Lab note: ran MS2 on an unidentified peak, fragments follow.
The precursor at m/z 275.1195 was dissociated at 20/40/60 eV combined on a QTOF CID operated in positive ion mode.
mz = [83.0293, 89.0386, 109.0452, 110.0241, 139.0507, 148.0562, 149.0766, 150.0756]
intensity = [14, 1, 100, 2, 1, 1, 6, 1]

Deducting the [M+H]+ adduct from the precursor gives 275.1195 - 1.0073 = 274.1122 Da.
Mass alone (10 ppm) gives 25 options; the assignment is C15H15FN2O2, error +1.7 ppm, RDBE 9.
With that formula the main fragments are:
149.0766 C10H10F+, loss of C5H6N2O2
109.0452 C7H6F+, loss of C8H10N2O2; fluorobenzyl
Parts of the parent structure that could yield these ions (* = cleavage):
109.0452 *Cc1ccccc1F
Assigned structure Cc1cc(C(=O)N(Cc2ccccc2F)C2CC2)no1; molecular formula C15H15FN2O2.
